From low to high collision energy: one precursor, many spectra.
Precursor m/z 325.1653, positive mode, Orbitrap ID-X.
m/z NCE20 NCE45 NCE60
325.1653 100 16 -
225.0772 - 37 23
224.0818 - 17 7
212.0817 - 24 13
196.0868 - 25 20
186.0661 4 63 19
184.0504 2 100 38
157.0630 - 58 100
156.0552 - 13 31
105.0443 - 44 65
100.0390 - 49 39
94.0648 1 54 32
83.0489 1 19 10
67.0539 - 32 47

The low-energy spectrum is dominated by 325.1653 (C18H21N4O2+), the high-energy spectrum by 157.0630 (C9H7N3+).
Determine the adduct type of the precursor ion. [M+H]+
Determine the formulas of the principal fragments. 225.0772 C12H9N4O+; 224.0818 C13H10N3O+; 212.0817 C12H10N3O+; 196.0868 C12H10N3+; 186.0661 C10H8N3O+; 184.0504 C10H6N3O+; 157.0630 C9H7N3+; 156.0552 C9H6N3+
Molecular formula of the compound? C18H20N4O2
Assigned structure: O=C(c1cnc(-c2ccccn2)nc1)N(CC1CCOC1)C1CC1
